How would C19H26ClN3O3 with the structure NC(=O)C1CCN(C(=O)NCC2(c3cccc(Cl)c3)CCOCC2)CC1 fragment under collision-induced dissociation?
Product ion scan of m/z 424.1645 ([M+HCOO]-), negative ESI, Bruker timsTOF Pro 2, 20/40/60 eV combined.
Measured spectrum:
424.1643:8 378.1698:11 378.1578:85[C19H25ClN3O3-] 127.0877:100[C6H11N2O-] 125.0711:4[C6H9N2O-]
